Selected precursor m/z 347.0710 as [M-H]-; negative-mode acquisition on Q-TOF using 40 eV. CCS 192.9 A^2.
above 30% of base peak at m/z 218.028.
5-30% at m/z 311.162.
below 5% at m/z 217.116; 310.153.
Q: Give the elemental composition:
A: C16H16N2O5S
Q: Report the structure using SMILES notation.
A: c1c(-c2nc(C(=O)N(C)CCC(=O)O)cs2)ccc2c1OCCO2
